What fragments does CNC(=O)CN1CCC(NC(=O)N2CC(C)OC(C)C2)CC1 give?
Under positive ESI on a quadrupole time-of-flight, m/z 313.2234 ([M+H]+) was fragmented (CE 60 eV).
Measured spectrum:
Peak m/z | rel. int.
:-: | :-:
84.0447 | 94
84.0812 | 28
96.0450 | 84
96.0810 | 148
97.0778 | 42
98.0969 | 33
139.0873 | 999
142.0868 | 43
